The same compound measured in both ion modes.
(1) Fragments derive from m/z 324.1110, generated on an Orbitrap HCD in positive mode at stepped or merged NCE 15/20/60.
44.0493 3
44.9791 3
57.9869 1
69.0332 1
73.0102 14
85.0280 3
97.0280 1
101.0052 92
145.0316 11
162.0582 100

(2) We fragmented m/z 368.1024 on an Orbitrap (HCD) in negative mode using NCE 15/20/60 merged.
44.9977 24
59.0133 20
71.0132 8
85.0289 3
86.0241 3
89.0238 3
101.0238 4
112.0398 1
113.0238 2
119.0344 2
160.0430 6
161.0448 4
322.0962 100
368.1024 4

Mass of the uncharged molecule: 323.1037 from 324.1110 as [M+H]+; 323.1042 from 368.1024 as [M+HCOO]-.
FORMULA	C12H21NO7S
FRAGMENTS	from the [M+HCOO]- precursor, 322.0962 C12H20NO7S-, 160.0430 C6H10NO2S-, 71.0132 C3H3O2-, 59.0133 C2H3O2-, 44.9977 CHO2-
CLASS	Lipids and lipid-like molecules > Fatty Acyls
SMILES	N(CCOC1OC(CO)C(O)C(O)C1O)C(=O)C=CSC
NAME	Entadamide-a-beta-d-glucopyranoside
MAIN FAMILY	Fabaceae
